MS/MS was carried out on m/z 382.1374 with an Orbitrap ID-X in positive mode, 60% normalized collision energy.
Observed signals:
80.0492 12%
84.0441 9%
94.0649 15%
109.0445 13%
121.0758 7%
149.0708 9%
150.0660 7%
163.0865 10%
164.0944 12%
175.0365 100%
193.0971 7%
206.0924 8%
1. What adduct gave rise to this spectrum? [M+H]+
2. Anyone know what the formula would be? C18H18F3N3O3
3. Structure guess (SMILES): O=C(NCc1ccc(OC(F)(F)F)cc1)c1cncc(N2CCOCC2)c1
